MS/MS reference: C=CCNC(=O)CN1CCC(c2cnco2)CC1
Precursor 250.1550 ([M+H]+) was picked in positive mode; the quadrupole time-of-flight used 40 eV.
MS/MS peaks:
{"msms": [[67.055, 7], [70.066, 15], [82.030, 10], [94.029, 7], [94.066, 3], [95.050, 11], [96.081, 2], [110.097, 4], [122.061, 28], [137.108, 3], [138.092, 5], [165.103, 100]]}
Ion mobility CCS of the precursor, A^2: 162.9
